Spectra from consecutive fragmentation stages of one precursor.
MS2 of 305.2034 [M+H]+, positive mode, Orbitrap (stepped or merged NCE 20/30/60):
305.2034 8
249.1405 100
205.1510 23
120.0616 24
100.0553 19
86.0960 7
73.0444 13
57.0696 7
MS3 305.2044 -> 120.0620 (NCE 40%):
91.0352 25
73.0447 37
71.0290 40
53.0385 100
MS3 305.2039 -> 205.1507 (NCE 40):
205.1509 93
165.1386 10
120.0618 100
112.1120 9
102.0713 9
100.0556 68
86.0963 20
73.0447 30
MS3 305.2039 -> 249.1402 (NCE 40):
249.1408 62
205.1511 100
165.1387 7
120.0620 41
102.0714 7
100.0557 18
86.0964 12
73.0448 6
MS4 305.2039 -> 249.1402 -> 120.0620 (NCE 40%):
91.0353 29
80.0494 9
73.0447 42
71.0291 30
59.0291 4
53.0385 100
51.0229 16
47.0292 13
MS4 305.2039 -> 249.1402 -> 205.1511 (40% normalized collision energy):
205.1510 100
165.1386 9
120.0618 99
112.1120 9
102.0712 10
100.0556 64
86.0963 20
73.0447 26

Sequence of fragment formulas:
C15H27F2N2O2+ -(C10H19NO2)-> C5H8F2N+
C15H27F2N2O2+ -(C5H8O2)-> C10H19F2N2+
C15H27F2N2O2+ -(CH9FO)-> C14H18FN2O+
- Predicted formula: C15H26F2N2O2
- Write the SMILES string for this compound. CC(C)(C)OC(=O)N1CCC(N2CCCCC2)C(F)(F)C1
